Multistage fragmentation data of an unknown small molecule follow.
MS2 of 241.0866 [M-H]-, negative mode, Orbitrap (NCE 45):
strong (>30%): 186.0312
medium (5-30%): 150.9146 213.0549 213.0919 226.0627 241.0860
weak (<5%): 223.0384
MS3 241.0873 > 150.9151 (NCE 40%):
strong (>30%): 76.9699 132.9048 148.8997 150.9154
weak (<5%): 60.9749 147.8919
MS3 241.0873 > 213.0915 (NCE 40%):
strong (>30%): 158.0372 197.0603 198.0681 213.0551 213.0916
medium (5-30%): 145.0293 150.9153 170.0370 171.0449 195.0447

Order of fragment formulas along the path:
C15H13O3- -(CO)-> C14H13O2-
{"formula": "C15H14O3", "class": "Naphthoquinones", "np_class": "Polyketides / Naphthalenes", "smiles": "CC(C)=CCC1=C(O)c2ccccc2C(=O)C1=O", "name": "lapachol"}
